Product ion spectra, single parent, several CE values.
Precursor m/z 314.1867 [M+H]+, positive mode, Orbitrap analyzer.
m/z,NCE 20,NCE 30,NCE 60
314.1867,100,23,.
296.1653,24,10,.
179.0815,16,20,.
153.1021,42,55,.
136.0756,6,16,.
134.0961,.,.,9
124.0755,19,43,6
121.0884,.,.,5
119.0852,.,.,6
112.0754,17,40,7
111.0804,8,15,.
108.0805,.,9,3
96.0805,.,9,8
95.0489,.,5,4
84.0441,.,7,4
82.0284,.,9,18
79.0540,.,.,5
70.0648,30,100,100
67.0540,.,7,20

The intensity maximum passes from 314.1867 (C18H24N3O2+) at low energy to 70.0648 (C4H8N+) at high energy.
- Label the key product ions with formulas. 179.0815 C9H11N2O2+; 153.1021 C8H13N2O+; 136.0756 C8H10NO+; 124.0755 C7H10NO+; 112.0754 C6H10NO+; 82.0284 C4H4NO+; 70.0648 C4H8N+
- what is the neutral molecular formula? C18H23N3O2
- Tentative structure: Cc1cc(C)c(NC(=O)N2CCCC2c2cc(C)no2)c(C)c1
